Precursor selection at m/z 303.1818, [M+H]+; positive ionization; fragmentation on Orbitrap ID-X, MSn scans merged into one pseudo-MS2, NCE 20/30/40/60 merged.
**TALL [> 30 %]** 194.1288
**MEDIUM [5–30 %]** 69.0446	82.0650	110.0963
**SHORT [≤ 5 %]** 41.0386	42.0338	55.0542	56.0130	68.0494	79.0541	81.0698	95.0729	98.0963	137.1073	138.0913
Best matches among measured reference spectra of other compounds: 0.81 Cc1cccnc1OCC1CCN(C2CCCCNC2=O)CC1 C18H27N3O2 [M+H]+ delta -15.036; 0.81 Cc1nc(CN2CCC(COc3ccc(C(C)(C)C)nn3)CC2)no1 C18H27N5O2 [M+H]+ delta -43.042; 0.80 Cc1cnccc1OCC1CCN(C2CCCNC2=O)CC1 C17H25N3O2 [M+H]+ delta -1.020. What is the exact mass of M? 302.1743. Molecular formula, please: C16H22N4O2. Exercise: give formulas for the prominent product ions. 194.1288 C10H16N3O+, 110.0963 C7H12N+, 82.0650 C5H8N+, 69.0446 C3H5N2+, 55.0542 C4H7+. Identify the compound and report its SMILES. Cc1cc(OCC2CCN(Cc3nc(C)no3)CC2)ccn1.
